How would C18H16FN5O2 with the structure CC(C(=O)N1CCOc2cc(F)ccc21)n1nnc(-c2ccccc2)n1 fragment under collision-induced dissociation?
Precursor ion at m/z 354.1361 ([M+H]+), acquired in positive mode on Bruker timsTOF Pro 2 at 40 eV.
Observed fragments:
peakList = [
    (104.050, 12),
    (109.045, 7),
    (111.061, 6),
    (135.061, 6),
    (138.035, 27),
    (139.055, 13),
    (147.067, 8),
    (150.072, 91),
    (152.051, 26),
    (152.087, 12),
    (162.071, 6),
    (163.056, 6),
    (165.059, 14),
    (178.067, 10),
    (180.082, 100),
    (208.077, 19)
]
CCS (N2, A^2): 183.6
